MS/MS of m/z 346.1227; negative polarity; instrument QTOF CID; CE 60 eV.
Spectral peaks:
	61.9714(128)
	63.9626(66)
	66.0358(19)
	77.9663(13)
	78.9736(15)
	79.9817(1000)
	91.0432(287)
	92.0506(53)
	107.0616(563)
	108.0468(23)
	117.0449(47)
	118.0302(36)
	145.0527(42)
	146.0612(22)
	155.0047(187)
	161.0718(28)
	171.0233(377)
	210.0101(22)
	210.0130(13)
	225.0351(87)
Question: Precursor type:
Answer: [M-H]-
Question: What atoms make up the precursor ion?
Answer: C17H20N3O3S-
Question: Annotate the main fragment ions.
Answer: 171.0233 C6H7N2O2S-; 91.0432 C6H5N-; 79.9817 H2NO2S-
Question: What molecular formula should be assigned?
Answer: C17H21N3O3S
Question: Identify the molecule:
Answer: 2-[(2,5-dimethylphenyl)amino]-N-(3-sulfamoylphenyl)propanamide
Question: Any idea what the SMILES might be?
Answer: Cc1ccc(C)c(NC(C)C(=O)Nc2cccc(S(N)(=O)=O)c2)c1
